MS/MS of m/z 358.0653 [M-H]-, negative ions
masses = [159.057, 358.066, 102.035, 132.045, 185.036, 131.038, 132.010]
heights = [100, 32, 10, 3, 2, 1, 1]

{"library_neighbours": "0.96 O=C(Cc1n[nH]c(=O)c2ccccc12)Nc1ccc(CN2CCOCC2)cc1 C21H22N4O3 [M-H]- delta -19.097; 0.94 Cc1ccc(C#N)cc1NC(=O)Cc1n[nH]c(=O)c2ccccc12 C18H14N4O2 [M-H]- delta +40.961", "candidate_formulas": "C18H15FNO4P (+0.8 ppm), C17H11F2N3O4 (+2.3 ppm), C15H13F4N3OS (+2.9 ppm), C17H15Cl2N5 (+5.9 ppm), C12H20ClFNO6P (+7.0 ppm); 120 CHNOPSFCl formulas within 10 ppm", "formula": "C17H11F2N3O4", "smiles": "O=C(Cc1n[nH]c(=O)c2ccccc12)Nc1ccc2c(c1)OC(F)(F)O2", "instrument": "Bruker timsTOF Pro 2", "collision_energy": "20/40/60 eV combined", "ccs": "179.1"}
